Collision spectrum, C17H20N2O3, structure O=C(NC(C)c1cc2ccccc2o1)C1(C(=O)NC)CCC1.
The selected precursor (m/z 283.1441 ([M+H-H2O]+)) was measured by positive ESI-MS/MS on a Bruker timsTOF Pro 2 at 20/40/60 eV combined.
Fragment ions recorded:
strong (>30%): 172.0399 [C10H6NO2+] 283.1449 [C17H19N2O2+]
medium (5-30%): 89.0399 [C7H5+] 95.0861 112.1130 [C7H14N+] 144.0445 [C9H6NO+] 189.0656
weak (<5%): 116.0498 [C8H6N+] 117.0336 [C8H5O+] 128.0509 [C9H6N+] 146.0604 [C9H8NO+]
CCS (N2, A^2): 176.4
